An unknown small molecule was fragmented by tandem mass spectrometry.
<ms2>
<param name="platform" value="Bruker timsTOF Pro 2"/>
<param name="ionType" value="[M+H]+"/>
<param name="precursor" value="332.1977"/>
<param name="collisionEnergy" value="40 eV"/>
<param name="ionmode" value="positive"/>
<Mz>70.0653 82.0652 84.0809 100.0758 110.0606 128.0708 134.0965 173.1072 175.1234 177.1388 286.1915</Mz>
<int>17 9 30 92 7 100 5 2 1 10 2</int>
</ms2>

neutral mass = 331.1896
precursor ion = C18H26N3O3+
fragments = 128.0708 C6H10NO2+; 100.0758 C5H10NO+; 84.0809 C5H10N+
formula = C18H25N3O3
smiles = Cc1cccc(N2CCN(C(=O)CN3CCCC3C(=O)O)CC2)c1
